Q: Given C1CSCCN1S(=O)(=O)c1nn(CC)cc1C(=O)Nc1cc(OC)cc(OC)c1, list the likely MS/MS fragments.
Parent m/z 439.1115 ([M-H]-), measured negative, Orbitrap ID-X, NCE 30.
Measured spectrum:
[58.996]=20 [200.050]=7 [260.054]=4 [274.120]=16 [310.951]=16 [312.948]=29 [329.138]=2 [379.110]=100.
